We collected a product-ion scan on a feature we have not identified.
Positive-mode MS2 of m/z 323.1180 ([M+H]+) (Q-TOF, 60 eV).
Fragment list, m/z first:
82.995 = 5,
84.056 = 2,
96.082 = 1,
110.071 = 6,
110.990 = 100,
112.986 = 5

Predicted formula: C14H18N4O3S. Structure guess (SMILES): COCCn1ccc(NC(=O)C(C)NC(=O)c2cccs2)n1. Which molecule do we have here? N-[1-(2-methoxyethyl)-1H-pyrazol-3-yl]-2-[(thiophen-2-yl)formamido]propanamide.
